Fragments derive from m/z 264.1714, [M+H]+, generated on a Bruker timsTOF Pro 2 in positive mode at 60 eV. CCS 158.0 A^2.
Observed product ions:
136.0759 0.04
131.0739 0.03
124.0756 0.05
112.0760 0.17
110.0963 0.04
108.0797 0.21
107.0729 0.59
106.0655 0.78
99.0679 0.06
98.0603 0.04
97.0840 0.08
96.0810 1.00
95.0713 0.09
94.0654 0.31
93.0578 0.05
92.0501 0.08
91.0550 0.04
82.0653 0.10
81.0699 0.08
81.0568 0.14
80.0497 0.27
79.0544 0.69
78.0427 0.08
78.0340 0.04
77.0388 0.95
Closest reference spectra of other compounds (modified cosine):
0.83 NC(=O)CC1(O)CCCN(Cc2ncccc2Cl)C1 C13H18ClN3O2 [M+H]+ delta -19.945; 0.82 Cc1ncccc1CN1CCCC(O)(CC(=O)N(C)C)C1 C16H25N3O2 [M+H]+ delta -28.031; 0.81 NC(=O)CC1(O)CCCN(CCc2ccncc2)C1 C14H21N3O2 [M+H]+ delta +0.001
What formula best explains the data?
C14H21N3O2
Main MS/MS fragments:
106.0655 C7H8N+; 96.0810 C6H10N+; 77.0388 C6H5+
Structure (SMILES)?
NC(=O)CC1(O)CCCN(Cc2cccc(C)n2)C1
